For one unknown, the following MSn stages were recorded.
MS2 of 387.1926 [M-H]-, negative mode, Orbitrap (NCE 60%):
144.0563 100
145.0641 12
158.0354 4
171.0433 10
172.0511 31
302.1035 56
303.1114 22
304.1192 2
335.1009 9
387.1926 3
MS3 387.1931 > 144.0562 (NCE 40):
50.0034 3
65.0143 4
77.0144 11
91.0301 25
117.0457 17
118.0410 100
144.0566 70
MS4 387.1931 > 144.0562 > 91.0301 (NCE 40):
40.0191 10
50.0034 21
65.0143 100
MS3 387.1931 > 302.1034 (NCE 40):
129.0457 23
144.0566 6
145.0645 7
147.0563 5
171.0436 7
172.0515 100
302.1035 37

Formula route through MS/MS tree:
C22H23N6O- -(C14H17N3O)-> C8H6N3- -(C3H3N)-> C5H3N2-
C22H23N6O- -(C5H11N)-> C17H12N5O-
- Top-ranked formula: C22H24N6O
- Which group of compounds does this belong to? Organoheterocyclic compounds > Benzimidazoles
- Which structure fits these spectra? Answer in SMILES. CC1CCCN1Cc1nc2ccc(NC(=O)c3ccc4c(cnn4C)c3)cc2[nH]1
